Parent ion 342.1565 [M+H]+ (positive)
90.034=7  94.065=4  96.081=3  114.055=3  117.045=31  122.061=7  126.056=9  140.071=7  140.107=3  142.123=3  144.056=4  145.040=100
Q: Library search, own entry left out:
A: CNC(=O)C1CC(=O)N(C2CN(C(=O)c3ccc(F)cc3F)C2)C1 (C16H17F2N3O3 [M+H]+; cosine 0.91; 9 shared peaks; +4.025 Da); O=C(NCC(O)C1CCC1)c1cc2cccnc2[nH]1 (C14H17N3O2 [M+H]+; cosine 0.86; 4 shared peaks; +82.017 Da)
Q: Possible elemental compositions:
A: C14H28FNO3S2 (-0.7 ppm), C17H19N5O3 (+1.3 ppm), C12H25FN3O5P (-6.9 ppm); 44 CHNOPSFCl formulas within 10 ppm
Q: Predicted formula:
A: C17H19N5O3
Q: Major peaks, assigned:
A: 145.040 C8H5N2O+, 126.056 C6H8NO2+, 117.045 C7H5N2+
Q: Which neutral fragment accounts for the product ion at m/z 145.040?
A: C9H15N3O2
Q: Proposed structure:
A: CNC(=O)C1CC(=O)N(C2CN(C(=O)c3c[nH]c4cccnc34)C2)C1
Q: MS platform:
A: Bruker timsTOF Pro 2
Q: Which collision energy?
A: 60 eV
Q: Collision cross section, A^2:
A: 180.4
